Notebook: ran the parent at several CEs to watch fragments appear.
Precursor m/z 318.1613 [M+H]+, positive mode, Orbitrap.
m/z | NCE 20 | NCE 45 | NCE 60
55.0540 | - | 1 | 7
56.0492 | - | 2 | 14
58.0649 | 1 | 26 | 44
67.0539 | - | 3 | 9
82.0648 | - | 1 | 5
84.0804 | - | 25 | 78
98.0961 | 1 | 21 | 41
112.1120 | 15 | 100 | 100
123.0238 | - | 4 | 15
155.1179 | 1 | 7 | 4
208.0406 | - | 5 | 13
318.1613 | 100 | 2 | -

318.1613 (C17H21FN3O2+) is most intense at low collision energy but is overtaken by 112.1120 (C7H14N+) at high collision energy.
Fragments	112.1120 C7H14N+; 98.0961 C6H12N+; 84.0804 C5H10N+; 58.0649 C3H8N+; 56.0492 C3H6N+
Formula	C17H20FN3O2
Smiles	CCN1CCCC1CNC(=O)c1cc(-c2ccccc2F)on1
